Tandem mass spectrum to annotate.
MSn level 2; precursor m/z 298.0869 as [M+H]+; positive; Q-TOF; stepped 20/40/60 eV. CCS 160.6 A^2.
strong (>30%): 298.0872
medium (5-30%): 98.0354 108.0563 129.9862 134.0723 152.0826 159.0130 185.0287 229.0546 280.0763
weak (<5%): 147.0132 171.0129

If [M+H]+ is correct, the neutral compound is 298.0869 - 1.0073 = 297.0796 Da.
Mass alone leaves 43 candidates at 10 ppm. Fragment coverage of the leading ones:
C7H10F3N7O3 -0.3 ppm, 100%
C12H13ClFN5O +1.2 ppm, 100%
C12H12F5NO2 +2.7 ppm, 100%
C10H9F2N7O2 +3.5 ppm, 100%
C12H13ClFN5O and C7H10F3N7O3 explain the fragments about equally well. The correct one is C12H13ClFN5O (+1.2 ppm, RDBE 8).
Annotated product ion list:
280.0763 C12H12ClFN5+, loss of water (H2O)
229.0546 C10H11ClFN2O+, loss of C2H3N3
185.0287 C8H7ClFN2+, loss of C4H7N3O
159.0130 C6H5ClFN2+, loss of C6H9N3O
152.0826 C7H10N3O+, loss of C5H4ClFN2
129.9862 C5H2ClFN+, loss of C7H12N4O
98.0354 C3H4N3O+, loss of C9H10ClFN2
Substructures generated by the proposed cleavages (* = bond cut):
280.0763 *C(CCC(*)c1ncn[nH]1)CNc1ncc(Cl)cc1F
229.0546 *C1CCC(CNc2ncc(Cl)cc2F)O1
185.0287 *CC(*)CNc1ncc(Cl)cc1F
159.0130 *CNc1ncc(Cl)cc1F
The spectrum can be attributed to 5-chloro-3-fluoro-N-{[(2R,5S)-5-(1H-1,2,4-triazol-5-yl)oxolan-2-yl]methyl}pyridin-2-amine, C12H13ClFN5O, Fc1cc(Cl)cnc1NCC1CCC(c2ncn[nH]2)O1.
